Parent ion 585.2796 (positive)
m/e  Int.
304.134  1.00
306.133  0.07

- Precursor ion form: [2M+Na]+
- Neutral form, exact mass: 281.1449
- Which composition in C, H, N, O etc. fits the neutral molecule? C15H23NO2S
- Which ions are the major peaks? 304.134 C15H23NNaO2S+
- MS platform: Bruker timsTOF Pro 2
- Which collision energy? 20/40/60 eV combined
- Collision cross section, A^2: 247.5
